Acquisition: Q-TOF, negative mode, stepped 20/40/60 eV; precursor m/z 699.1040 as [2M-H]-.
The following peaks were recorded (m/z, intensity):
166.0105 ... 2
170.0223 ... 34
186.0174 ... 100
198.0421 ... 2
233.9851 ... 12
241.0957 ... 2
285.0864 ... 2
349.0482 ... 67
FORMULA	C13H13F3N2O4S
NAME	2-[N-propyl-2-cyano-4-(trifluoromethyl)benzenesulfonamido]acetic acid
SMILES	CCCN(CC(=O)O)S(=O)(=O)c1ccc(C(F)(F)F)cc1C#N
